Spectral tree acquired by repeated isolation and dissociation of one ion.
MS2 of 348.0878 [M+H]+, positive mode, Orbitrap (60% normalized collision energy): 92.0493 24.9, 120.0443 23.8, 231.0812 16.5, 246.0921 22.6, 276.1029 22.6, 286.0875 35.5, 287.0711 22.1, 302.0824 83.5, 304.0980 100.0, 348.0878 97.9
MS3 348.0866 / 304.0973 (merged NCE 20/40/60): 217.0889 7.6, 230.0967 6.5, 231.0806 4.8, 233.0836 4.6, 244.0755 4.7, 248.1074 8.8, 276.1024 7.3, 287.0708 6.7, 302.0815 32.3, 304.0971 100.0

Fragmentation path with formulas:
C20H14NO5+, minus CO2 gives C19H14NO3+
{"formula": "C20H13NO5", "smiles": "c1cc2c(cc1N)C(=O)OC21c2ccc(O)cc2Oc2cc(O)ccc21", "name": "5-Aminofluorescein"}
